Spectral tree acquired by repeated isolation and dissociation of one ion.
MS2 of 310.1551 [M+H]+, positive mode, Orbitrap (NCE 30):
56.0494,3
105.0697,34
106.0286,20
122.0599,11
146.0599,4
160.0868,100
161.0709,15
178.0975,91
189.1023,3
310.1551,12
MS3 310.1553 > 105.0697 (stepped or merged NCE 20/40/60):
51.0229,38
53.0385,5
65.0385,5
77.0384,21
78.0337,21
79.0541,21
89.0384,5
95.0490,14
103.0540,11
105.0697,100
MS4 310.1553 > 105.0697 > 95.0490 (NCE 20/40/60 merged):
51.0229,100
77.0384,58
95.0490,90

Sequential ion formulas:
C18H20N3O2+ -(C10H11N3O2)-> C8H9+
formula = C18H19N3O2
smiles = CC1=NN(C(=O)Cc2ccc(C)cc2)C(O)(c2cccnc2)C1
